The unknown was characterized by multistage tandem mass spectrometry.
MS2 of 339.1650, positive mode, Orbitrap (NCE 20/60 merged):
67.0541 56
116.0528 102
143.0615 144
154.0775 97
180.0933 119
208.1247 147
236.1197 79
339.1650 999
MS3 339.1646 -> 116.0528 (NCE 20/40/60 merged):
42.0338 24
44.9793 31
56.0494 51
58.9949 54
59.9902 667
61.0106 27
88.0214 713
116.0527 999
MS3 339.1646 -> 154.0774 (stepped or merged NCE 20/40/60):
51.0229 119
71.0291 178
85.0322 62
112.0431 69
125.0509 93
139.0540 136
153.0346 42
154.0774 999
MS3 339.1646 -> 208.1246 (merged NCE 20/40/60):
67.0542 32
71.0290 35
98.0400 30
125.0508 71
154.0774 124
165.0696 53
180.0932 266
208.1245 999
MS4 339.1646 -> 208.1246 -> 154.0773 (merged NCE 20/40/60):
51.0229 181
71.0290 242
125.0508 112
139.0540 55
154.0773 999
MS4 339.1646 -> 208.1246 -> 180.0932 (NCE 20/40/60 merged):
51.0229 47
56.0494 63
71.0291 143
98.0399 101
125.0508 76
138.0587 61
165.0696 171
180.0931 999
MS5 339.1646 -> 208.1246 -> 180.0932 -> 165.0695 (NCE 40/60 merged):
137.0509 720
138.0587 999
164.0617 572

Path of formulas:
C16H24FN4OS+ -(C11H14FN3O)-> C5H10NS+
C16H24FN4OS+ -(C9H15NOS)-> C7H9FN3+
C16H24FN4OS+ -(C5H9NOS)-> C11H15FN3+ -(C4H6)-> C7H9FN3+
C16H24FN4OS+ -(C5H9NOS)-> C11H15FN3+ -(C2H4)-> C9H11FN3+ -(CH3)-> C8H8FN3+
What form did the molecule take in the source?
[M+H]+
State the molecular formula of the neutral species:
C16H23FN4OS
Deduced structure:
CCc1ncnc(N2CCCC(C(=O)N3CCSCC3)C2)c1F
